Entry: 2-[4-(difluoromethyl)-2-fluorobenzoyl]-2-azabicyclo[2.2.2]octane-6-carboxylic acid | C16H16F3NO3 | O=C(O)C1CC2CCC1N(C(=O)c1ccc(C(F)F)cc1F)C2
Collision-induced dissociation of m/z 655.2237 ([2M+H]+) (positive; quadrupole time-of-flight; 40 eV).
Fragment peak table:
- Dominant, above 30% of base peak: 310.1049 328.1157
- Intermediate, 5-30%: 282.1103
- Minor, below 5%: 93.0701
Ion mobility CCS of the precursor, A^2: 239.1
